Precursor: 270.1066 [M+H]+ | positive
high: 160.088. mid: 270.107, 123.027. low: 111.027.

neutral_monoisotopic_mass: 269.0987
Elemental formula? C15H15N3S
Groups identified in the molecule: nitrile; pyridine; thiophene
Resolved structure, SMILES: Cc1cc(C)c(C#N)c(N2CCc3sccc3C2)n1
Instrument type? Bruker timsTOF Pro 2
Which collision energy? 20 eV
CCS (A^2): 163.3
